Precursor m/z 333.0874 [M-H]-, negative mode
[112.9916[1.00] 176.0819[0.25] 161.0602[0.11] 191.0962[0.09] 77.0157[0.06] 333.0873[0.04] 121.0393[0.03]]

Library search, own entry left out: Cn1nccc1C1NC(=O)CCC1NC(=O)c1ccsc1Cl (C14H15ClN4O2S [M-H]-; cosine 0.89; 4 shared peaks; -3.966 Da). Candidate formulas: C16H18ClF3O2 (-0.2 ppm), C15H18F3O3P (+0.3 ppm), C14H15ClN6O2 (+0.5 ppm), C12H11F5N6 (-5.6 ppm); 91 CHNOPSFCl formulas within 10 ppm. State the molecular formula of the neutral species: C14H15ClN6O2. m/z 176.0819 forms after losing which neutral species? C5H4ClN3O. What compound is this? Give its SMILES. CN1C(=O)CC(NC(=O)c2ncncc2Cl)C1c1ccnn1C. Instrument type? Bruker timsTOF Pro 2. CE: 40 eV. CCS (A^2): 175.2.
